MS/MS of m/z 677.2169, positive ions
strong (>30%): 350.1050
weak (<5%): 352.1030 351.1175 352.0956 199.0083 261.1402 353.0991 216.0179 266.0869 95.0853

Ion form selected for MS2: [2M+Na]+
Formula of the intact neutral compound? C15H21NO5S
What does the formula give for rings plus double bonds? 6
What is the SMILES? O=S(=O)(NC1CCCC(CO)C1)c1cccc2c1OCCO2
Name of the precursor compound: N-[3-(hydroxymethyl)cyclohexyl]-2,3-dihydro-1,4-benzodioxine-5-sulfonamide
MS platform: Bruker timsTOF Pro 2
Collision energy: 40 eV
CCS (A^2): 256.4
